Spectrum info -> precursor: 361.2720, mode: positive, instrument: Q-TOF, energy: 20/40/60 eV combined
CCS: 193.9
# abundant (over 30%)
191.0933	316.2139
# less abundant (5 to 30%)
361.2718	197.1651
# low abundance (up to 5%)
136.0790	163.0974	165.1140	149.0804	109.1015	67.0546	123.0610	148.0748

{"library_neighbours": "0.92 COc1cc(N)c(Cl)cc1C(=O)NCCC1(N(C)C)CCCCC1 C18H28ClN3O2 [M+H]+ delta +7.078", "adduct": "[M+H]+", "candidate_formulas": "C17H37N4O2P (-1.9 ppm), C19H32N6O (+2.7 ppm), C19H40N2S2 (+4.0 ppm); 14 CHNOPSFCl formulas within 10 ppm", "formula": "C19H32N6O", "neutral_losses": "C2H7N (dimethylamine or ethylamine) to 316.2139", "smiles": "CC1=C(C(=O)NCC2(N(C)C)CCCCCC2)C(C)n2ncnc2N1C"}
